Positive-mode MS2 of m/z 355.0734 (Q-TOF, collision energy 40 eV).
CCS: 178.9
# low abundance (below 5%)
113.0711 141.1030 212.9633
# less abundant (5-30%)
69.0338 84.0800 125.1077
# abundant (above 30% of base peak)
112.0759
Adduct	[M+H]+
Formula	C15H16Cl2N4O2
Smiles	CN(CCN1CCCC1=O)c1nc(-c2cc(Cl)cc(Cl)c2)no1
Name	1-(2-{[3-(3,5-dichlorophenyl)-1,2,4-oxadiazol-5-yl](methyl)amino}ethyl)pyrrolidin-2-one
